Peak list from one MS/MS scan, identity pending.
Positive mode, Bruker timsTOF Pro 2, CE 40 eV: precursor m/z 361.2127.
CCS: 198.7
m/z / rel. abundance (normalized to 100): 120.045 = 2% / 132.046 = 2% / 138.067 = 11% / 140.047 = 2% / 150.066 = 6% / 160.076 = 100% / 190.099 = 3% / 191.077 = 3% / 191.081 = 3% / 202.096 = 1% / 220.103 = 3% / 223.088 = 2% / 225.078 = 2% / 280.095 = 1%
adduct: [M+H]+
neutral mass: 360.2049
fragments: 191.081 C10H11N2O2+; 160.076 C10H10NO+; 150.066 C9H10O2+; 138.067 C8H10O2+
formula: C20H28N2O4
rdbe: 8
groups: carboxylic acid, amide, benzene ring
smiles: Cc1ccc(NC(=O)CC2(C(=O)O)CCCCCC2)c(C(=O)N(C)C)c1
